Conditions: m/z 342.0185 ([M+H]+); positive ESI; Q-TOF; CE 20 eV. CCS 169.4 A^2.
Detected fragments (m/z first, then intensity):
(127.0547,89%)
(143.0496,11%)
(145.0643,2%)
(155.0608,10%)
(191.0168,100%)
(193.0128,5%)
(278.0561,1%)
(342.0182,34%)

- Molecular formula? C13H9F2N3O2S2
- Annotated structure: O=S(=O)(Nc1nnc(C(F)F)s1)c1cccc2ccccc12
